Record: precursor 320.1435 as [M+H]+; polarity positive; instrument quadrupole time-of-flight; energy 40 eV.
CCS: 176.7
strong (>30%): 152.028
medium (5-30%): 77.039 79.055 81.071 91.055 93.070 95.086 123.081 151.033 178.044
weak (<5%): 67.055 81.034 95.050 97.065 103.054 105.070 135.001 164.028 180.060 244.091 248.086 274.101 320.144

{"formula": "C16H21N3O2S", "smiles": "CCOC1CC(Nc2ncnc3sccc23)C12CCOCC2"}
